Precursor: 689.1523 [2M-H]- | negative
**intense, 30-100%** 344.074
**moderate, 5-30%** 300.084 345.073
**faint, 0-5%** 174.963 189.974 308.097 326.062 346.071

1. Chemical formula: C15H20ClNO4S
2. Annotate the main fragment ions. 344.074 C15H19ClNO4S-; 300.084 C14H19ClNO2S-; 189.974 C6H5ClNO2S-
3. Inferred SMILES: O=C(O)CCCC1CCCCN1S(=O)(=O)c1ccc(Cl)cc1
4. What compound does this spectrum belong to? 4-[1-(4-chlorobenzenesulfonyl)piperidin-2-yl]butanoic acid
5. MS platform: Bruker timsTOF Pro 2
6. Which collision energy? stepped 20/40/60 eV
7. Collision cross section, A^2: 243.3
